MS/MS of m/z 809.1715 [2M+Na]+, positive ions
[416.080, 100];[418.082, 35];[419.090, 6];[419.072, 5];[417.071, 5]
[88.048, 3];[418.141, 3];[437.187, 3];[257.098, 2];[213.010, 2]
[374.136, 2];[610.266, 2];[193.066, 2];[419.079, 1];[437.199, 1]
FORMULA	C18H20ClN3O3S
SMILES	c1(N2CCOCC2)ccc(Cl)cc1NC(=O)c1cnc(C2CCCO2)s1
INSTRUMENT	Bruker timsTOF Pro 2
COLLISION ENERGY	40 eV
CCS	273.5
